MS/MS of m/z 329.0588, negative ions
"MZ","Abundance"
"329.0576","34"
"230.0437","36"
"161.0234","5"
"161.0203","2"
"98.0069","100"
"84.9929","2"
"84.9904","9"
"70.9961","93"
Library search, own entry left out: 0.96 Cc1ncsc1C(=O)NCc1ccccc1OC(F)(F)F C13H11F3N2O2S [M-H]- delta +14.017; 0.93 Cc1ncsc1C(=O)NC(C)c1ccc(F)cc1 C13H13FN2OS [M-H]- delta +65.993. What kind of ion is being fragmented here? [M-H]-. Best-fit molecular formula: C14H13F3N2O2S. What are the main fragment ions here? 230.0437 C10H7F3NO2-; 98.0069 C4H4NS-; 84.9904 CF3O-. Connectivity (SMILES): Cc1ncsc1C(=O)NC(C)c1ccc(OC(F)(F)F)cc1. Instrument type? Bruker timsTOF Pro 2. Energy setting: stepped 20/40/60 eV. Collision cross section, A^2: 173.8.
